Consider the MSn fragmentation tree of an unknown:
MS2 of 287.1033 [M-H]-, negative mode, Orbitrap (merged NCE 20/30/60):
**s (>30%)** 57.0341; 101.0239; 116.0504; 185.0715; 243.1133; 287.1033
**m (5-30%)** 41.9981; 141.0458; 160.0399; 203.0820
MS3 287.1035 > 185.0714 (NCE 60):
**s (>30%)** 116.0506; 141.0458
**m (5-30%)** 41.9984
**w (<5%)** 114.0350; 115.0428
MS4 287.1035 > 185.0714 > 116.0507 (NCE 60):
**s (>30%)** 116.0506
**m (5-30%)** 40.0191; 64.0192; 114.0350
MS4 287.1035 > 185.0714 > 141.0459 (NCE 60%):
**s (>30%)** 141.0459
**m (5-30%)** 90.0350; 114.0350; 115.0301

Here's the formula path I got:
C15H15N2O4- -(C4H6O3)-> C11H9N2O- -(C3H3NO)-> C8H6N-
C15H15N2O4- -(C4H6O3)-> C11H9N2O- -(C2H4O)-> C9H5N2-
Formula	C15H16N2O4
Smiles	O=C(O)CC1COCCN1C(=O)c1cccc2cc[nH]c12
